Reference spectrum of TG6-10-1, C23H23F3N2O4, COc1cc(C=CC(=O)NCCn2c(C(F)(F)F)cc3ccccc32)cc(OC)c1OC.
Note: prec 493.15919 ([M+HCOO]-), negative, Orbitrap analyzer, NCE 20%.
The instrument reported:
44.99775 65
184.03758 100 C9H5F3N-
447.15350 28 C23H22F3N2O4-
